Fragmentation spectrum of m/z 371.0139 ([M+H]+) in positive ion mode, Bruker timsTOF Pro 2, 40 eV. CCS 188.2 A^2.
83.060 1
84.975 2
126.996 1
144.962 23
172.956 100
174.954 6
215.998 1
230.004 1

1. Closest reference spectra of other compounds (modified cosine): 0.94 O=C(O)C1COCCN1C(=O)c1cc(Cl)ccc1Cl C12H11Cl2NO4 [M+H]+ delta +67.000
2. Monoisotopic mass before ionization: 370.0058
3. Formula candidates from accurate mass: C14H12Cl2N4O2S (+2.2 ppm), C9H3F5N6O5 (-5.1 ppm), C17H10ClF3O2S (+6.5 ppm), C10H12FN2O8PS (+8.2 ppm); 192 CHNOPSFCl formulas within 10 ppm
4. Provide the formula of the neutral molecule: C14H12Cl2N4O2S
5. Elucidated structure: O=C(c1cc(Cl)cc(Cl)c1)N1CCN(C(=O)c2cnns2)CC1
6. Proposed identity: 1-(3,5-dichlorobenzoyl)-4-(1,2,3-thiadiazole-5-carbonyl)piperazine
